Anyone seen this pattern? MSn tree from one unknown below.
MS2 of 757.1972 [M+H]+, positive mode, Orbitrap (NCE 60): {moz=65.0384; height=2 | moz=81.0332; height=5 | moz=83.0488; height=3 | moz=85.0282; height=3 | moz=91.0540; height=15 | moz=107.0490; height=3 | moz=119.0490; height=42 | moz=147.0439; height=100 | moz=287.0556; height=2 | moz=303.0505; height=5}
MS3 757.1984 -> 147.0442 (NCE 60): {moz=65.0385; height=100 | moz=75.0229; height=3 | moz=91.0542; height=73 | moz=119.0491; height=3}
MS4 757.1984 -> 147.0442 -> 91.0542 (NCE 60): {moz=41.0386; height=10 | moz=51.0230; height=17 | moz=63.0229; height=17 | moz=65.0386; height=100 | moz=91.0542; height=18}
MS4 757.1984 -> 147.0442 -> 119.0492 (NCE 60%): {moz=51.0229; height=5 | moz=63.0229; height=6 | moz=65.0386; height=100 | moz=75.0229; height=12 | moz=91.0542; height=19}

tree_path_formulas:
C36H37O18+ -(C27H30O16)-> C9H7O2+ -(C2O2)-> C7H7+
C36H37O18+ -(C27H30O16)-> C9H7O2+ -(CO)-> C8H7O+
Q: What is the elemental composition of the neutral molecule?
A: C36H36O18
Q: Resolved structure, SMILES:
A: CC1OC(OCC2OC(Oc3c(-c4ccc(O)c(O)c4)oc4cc(O)cc(O)c4c3=O)C(O)C(O)C2OC(=O)C=Cc2ccc(O)cc2)C(O)C(O)C1O
Q: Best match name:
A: Variabiloside E
Q: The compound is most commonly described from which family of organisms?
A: Rubiaceae
